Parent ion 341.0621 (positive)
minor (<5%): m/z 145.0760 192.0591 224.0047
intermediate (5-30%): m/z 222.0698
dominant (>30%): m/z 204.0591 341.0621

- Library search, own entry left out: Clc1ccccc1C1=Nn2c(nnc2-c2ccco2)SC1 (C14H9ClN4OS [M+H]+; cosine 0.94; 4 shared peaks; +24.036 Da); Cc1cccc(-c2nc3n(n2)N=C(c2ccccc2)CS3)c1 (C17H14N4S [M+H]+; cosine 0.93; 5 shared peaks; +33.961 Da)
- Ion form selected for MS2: [M+H]+
- Formulas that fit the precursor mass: C17H13ClN4S (-0.4 ppm), C10H20F3O3PS2 (+1.4 ppm), C10H4F4N10 (-2.4 ppm), C15H17O5PS (+4.1 ppm); 59 CHNOPSFCl formulas within 5 ppm
- Formula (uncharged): C17H13ClN4S
- Inferred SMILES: Clc1ccc(C2=CSc3nnc(Cc4ccccc4)n3N2)cc1
- Library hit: 3-benzyl-6-(4-chlorophenyl)-5H-[1,2,4]triazolo[3,4-b][1,3,4]thiadiazine
- MS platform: Orbitrap ID-X
- Collision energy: 20% (normalized)
